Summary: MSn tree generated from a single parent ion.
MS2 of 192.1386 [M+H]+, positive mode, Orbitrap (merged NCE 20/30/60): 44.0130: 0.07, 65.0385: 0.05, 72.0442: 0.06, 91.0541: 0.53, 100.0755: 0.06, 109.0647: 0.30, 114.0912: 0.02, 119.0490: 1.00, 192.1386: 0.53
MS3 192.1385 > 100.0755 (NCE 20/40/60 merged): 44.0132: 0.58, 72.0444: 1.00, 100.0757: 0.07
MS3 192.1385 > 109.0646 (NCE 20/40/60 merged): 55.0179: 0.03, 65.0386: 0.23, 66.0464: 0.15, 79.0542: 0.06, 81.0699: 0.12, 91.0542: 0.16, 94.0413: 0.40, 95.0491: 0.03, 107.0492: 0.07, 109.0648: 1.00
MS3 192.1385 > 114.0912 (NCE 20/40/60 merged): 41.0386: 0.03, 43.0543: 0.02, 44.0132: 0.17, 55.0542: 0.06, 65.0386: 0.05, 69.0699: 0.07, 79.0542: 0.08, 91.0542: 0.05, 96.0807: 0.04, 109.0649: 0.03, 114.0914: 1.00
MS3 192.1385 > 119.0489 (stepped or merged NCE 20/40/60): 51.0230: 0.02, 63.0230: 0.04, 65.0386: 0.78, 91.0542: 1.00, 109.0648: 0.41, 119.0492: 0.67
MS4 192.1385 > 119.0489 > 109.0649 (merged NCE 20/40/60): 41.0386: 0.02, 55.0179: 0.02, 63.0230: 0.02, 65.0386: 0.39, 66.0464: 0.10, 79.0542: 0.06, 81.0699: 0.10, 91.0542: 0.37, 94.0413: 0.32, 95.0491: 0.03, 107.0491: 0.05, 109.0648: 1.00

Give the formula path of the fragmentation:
C12H18NO+ -(C7H8)-> C5H10NO+
C12H18NO+ -(C4H11N)-> C8H7O+
{"formula": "C12H17NO", "class": "Benzenoids > Benzene and substituted derivatives > Toluenes", "smiles": "CCN(CC)C(=O)c1cccc(C)c1", "name": "Diethyltoluamide"}
